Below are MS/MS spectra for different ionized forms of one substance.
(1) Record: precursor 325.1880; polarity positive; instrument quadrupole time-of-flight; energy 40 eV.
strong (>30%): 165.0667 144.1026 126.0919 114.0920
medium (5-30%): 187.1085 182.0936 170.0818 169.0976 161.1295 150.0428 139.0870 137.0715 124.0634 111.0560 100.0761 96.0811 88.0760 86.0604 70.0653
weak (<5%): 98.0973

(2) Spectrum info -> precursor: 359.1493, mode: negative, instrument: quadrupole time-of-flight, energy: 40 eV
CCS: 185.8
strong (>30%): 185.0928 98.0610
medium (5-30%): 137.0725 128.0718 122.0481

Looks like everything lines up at 324.1807 from 325.1880 as [M+H]+; 324.1799 from 359.1493 as [M+Cl]- neutral.
1. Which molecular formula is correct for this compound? C15H24N4O4
2. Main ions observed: from the [M+H]+ precursor, 165.0667 C8H9N2O2+, 144.1026 C7H14NO2+, 139.0870 C7H11N2O+, 126.0919 C7H12NO+, 114.0920 C6H12NO+
3. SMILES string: C1(C)COCC(CO)(CNC(=O)Nc2ccc(OC)nc2C)N1
